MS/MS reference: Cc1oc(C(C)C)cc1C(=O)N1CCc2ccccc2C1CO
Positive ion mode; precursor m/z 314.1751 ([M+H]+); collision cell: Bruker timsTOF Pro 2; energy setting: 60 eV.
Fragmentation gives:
81.071 100
151.076 75
79.055 73
128.063 44
91.055 40
105.070 37
109.065 31
115.055 30
117.070 26
127.055 25
129.070 24
77.039 23
130.067 23
103.055 17
94.041 12
119.086 11
